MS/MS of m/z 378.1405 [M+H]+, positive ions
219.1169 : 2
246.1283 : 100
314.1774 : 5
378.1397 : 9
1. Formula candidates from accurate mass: C25H16FN3 (+1.1 ppm), C17H20FN5O2S (+2.8 ppm), C18H29Cl2NOS (-3.9 ppm), C9H19ClF3N9O2 (+7.9 ppm), C19H23NO5S (+9.4 ppm); 104 CHNOPSFCl formulas within 10 ppm
2. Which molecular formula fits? C17H20FN5O2S
3. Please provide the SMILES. N#CCCCS(=O)(=O)Nc1ccc(F)c(-c2nnc3n2CCCCC3)c1
4. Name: 3-cyano-N-(4-fluoro-3-{5H,6H,7H,8H,9H-[1,2,4]triazolo[4,3-a]azepin-3-yl}phenyl)propane-1-sulfonamide
5. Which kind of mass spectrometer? Bruker timsTOF Pro 2
6. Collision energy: 40 eV
7. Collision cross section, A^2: 184.0
